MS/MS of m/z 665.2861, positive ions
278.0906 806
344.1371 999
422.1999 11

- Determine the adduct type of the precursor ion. [2M+Na]+
- Monoisotopic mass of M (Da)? 321.1477
- Give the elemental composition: C19H19N3O2
- Parent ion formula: C38H38N6NaO4+
- Substructures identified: amide, benzene ring, pyridine
- Connectivity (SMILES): c1ccc2cccnc2c1NC(=O)CNC(=O)C1CC2C=CC1C2
- Which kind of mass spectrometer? Bruker timsTOF Pro 2
- CE: stepped 20/40/60 eV
- Collision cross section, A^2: 254.4
